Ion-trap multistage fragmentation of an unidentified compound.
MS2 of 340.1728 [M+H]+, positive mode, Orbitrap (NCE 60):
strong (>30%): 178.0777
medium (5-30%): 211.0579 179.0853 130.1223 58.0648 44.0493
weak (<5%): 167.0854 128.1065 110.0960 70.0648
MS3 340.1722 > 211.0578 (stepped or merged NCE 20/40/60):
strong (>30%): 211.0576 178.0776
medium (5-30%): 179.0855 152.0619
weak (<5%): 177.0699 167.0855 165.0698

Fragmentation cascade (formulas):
C21H26NOS+ -(C7H15NO)-> C14H11S+
{"formula": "C21H25NOS", "smiles": "CN1CCCC(OC2c3ccccc3CSc3ccccc32)CC1"}
